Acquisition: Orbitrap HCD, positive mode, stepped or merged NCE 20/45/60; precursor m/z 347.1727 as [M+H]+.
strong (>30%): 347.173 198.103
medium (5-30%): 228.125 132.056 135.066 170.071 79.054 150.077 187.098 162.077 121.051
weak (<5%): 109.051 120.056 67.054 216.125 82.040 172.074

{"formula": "C18H18N8", "smiles": "Cc1nnc2c(N3CCC4CN(c5ccc(C#N)cn5)CC43)nccn12", "name": "6-(1-{3-methyl-[1,2,4]triazolo[4,3-a]pyrazin-8-yl}-octahydropyrrolo[2,3-c]pyrrol-5-yl)pyridine-3-carbonitrile"}
